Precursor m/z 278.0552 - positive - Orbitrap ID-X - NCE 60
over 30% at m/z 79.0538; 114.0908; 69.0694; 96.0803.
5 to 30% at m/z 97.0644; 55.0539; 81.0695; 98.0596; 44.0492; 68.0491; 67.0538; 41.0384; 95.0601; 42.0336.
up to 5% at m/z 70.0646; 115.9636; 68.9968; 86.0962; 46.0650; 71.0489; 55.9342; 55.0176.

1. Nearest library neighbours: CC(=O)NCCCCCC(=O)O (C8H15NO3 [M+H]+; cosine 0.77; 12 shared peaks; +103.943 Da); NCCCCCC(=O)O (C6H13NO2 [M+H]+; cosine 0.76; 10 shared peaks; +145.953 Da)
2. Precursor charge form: [M+H]+
3. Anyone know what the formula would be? C6H17NO7P2
4. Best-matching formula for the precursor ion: C6H18NO7P2+
